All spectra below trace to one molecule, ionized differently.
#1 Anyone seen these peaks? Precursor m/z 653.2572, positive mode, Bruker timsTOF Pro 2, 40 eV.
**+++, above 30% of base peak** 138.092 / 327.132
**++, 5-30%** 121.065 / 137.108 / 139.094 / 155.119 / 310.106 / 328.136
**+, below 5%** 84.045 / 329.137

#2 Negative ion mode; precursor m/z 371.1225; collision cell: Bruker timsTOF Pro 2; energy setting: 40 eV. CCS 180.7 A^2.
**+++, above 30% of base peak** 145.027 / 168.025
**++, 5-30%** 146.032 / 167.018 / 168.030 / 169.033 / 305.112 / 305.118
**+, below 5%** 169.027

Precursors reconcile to 326.1250 from 653.2572 as [2M+H]+, 326.1243 from 371.1225 as [M+HCOO]-.
formula	C16H17F3N2O2
fragments	from the [2M+H]+ precursor, 327.132 C16H18F3N2O2+, 155.119 C8H15N2O+, 138.092 C8H12NO+, 137.108 C8H13N2+, 121.065 C8H9O+
name	N-[(2S,3R)-2-cyclopropyl-6-oxopiperidin-3-yl]-2-(2,4,5-trifluorophenyl)acetamide
smiles	O=C1CCC(NC(=O)Cc2cc(F)c(F)cc2F)C(C2CC2)N1
